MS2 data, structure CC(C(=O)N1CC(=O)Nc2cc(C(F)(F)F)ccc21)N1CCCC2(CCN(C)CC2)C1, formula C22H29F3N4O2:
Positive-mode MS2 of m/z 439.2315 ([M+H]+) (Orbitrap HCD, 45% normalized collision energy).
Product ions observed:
58.0651 10
124.1124 7
138.1279 25
150.1278 21
152.1435 96
164.1438 12
195.1857 100
408.1901 7
439.2318 14
